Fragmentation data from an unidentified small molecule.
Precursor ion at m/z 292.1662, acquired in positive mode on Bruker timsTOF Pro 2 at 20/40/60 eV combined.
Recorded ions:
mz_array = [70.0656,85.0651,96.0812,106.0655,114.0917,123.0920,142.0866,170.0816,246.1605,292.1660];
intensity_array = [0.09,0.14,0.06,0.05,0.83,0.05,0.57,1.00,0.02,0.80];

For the [M+H]+ case the neutral comes to 292.1662 - 1.0073 = 291.1589 Da.
Within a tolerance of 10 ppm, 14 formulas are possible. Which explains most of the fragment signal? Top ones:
C12H22FN3O4 -1.8 ppm, 98%
C15H21N3O3 +2.2 ppm, 100%
C13H26NO4P -3.5 ppm, 96%
C12H25N3O3S -9.4 ppm, 98%
Top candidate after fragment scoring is C15H21N3O3 at +2.2 ppm with RDBE 7.
Working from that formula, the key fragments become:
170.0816 C8H12NO3+, loss of C7H10N2
142.0866 C7H12NO2+, loss of C8H10N2O
114.0917 C6H12NO+, loss of C9H10N2O2
85.0651 C5H9O+, loss of C10H13N3O2
70.0656 C4H8N+, loss of C11H14N2O3
Formula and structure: C15H21N3O3; C1(O)CCCCN(CC(=O)NCCc2cccnc2)C1=O
